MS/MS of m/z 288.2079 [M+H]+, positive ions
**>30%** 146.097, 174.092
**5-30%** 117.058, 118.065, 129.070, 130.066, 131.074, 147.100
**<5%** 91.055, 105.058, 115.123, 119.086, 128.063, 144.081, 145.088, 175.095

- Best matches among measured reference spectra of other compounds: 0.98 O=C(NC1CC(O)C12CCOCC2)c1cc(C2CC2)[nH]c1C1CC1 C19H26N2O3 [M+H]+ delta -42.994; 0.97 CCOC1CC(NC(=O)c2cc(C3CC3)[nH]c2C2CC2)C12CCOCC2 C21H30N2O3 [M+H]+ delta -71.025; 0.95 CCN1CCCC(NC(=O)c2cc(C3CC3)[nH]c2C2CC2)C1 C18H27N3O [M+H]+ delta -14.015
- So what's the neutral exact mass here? 287.1998
- Molecular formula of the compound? C17H25N3O
- Interpreted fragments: 174.092 C11H12NO+; 146.097 C10H12N+; 131.074 C9H9N+; 130.066 C9H8N+; 129.070 C10H9+; 118.065 C8H8N+; 117.058 C8H7N+; 105.058 C7H7N+
- What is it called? 2,5-dicyclopropyl-N-[(1-methylpyrrolidin-3-yl)methyl]-1H-pyrrole-3-carboxamide
- Proposed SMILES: CN1CCC(CNC(=O)c2cc(C3CC3)[nH]c2C2CC2)C1
- Instrument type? Bruker timsTOF Pro 2
- Which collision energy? 40 eV
- Collision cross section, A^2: 174.3
